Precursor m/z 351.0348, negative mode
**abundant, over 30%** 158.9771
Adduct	[M-H]-
Neutral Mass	352.0415
Formula	C13H18Cl2N2O3S
Smiles	CCCCN(CC(N)=O)S(=O)(=O)Cc1cc(Cl)cc(Cl)c1
Instrument	Bruker timsTOF Pro 2
Collision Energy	40 eV
Ccs	186.2
